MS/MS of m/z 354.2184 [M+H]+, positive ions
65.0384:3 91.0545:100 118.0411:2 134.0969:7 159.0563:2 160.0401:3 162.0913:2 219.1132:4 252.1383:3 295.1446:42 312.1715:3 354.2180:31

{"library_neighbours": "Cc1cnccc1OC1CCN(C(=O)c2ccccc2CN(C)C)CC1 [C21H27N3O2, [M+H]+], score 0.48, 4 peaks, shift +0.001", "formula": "C21H27N3O2", "precursor_ion": "C21H28N3O2+", "fragments": "295.1446 C18H19N2O2+, 134.0969 C9H12N+, 91.0545 C7H7+", "smiles": "CCN(Cc1ccccc1)C(=O)c1ccc(CNC(=O)NC(C)C)cc1", "name": "N-benzyl-N-ethyl-4-({[(propan-2-yl)carbamoyl]amino}methyl)benzamide", "instrument": "Bruker timsTOF Pro 2", "collision_energy": "stepped 20/40/60 eV", "ccs": "196.8"}
